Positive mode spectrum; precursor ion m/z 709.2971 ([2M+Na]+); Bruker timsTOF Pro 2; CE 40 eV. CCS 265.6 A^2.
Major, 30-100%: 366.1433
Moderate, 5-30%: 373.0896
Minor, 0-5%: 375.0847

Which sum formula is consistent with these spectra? C18H21N3O4
Fragment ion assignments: 366.1433 C18H21N3NaO4+
